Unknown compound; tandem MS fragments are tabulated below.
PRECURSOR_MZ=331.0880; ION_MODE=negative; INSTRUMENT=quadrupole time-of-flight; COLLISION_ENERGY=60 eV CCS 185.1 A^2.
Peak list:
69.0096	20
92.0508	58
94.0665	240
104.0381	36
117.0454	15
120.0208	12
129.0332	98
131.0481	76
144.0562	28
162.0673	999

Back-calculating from [M-H]-, 331.0880 + 1.0073 yields a neutral mass of 332.0953 Da.
Of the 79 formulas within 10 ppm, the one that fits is C15H16N4O3S (+2.9 ppm, RDBE 10).
Sub-formulas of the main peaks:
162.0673 C8H8N3O-, loss of C7H7NO2S
94.0665 C6H8N-, loss of C9H7N3O3S
92.0508 C6H6N-, loss of C9H9N3O3S
Product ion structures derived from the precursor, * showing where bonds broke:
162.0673 *c1noc(C2(C#N)CCCC2)n1
94.0665 *C1(C#N)CCCC1
92.0508 *C1(C#N)CCCC1
All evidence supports C15H16N4O3S with the connectivity CS(=O)(=O)Nc1cccc(-c2noc(C3(C#N)CCCC3)n2)c1.
